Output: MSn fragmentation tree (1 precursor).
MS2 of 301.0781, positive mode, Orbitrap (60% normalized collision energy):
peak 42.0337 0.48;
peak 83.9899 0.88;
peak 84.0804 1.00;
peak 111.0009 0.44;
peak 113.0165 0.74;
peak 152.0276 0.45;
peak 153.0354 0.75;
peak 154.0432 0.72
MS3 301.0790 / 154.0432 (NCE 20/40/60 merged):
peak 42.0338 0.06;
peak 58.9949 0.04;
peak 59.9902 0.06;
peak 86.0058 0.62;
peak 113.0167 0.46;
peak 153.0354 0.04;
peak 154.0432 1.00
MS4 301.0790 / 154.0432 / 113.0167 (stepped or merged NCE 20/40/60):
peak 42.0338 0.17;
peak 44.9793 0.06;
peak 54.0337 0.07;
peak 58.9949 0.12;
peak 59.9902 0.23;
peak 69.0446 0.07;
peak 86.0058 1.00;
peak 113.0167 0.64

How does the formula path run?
C11H17N4O2S2+, minus C5H9NO2S gives C6H8N3S+, minus C2H3N gives C4H5N2S+
Which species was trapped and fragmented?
[M+H]+
Which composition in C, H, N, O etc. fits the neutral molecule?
C11H16N4O2S2
Structure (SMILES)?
Cc1nn2c(S(=O)(=O)N3CCCCC3)c(C)nc2s1
What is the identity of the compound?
1-({2,6-DIMETHYLIMIDAZO[2,1-B][1,3,4]THIADIAZOL-5-YL}SULFONYL)PIPERIDINE
